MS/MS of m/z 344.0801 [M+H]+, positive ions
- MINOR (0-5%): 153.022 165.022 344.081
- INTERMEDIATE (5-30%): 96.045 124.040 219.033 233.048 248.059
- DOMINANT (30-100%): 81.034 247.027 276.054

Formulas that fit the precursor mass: C11H19Cl2F4NO2 (-0.2 ppm), C8H16ClFN7O3P (+1.0 ppm), C17H14ClN3O3 (+1.3 ppm), C10H16F2N3O6P (-4.8 ppm); 94 CHNOPSFCl formulas within 10 ppm
Identify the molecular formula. C17H14ClN3O3
Suggested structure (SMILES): O=C1CC(c2nc(-c3cccc(Cl)c3)no2)CN1Cc1ccco1
Instrument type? Bruker timsTOF Pro 2
Collision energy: 20 eV
Collision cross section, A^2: 179.2
